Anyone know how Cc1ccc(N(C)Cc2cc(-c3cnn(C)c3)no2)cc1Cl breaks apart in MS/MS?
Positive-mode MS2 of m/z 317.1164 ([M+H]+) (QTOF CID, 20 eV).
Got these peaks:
154.0427 (0.076) [C8H9ClN+] 155.0504 (1.000) 162.0667 (0.055) [C8H8N3O+] 168.0581 (0.486) [C9H11ClN+] 196.0530 (0.029) 317.1169 (0.104) [C16H18ClN4O+]
